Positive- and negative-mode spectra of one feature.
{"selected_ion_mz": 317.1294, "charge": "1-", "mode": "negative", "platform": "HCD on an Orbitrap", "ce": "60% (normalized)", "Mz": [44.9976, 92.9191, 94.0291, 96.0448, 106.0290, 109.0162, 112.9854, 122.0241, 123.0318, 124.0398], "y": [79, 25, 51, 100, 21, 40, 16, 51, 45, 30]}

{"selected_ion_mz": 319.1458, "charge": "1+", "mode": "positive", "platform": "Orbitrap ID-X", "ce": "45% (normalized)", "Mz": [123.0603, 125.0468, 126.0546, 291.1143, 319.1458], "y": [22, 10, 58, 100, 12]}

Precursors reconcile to 318.1367 from 317.1294 as [M-H]-; 318.1385 from 319.1458 as [M+H]+.
1. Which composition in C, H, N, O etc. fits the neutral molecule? C17H19FN2O3
2. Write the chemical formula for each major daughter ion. from the [M+H]+ precursor, 291.1143 C15H16FN2O3+; 126.0546 C6H8NO2+; 125.0468 C6H7NO2+; 123.0603 C8H8F+
3. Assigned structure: CCOc1cn(C)c(C(=O)NCCc2ccc(F)cc2)cc1=O
